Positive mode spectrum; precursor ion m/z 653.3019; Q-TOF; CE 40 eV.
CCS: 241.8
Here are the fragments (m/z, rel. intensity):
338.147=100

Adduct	[2M+Na]+
Formula	C15H20F3N3O
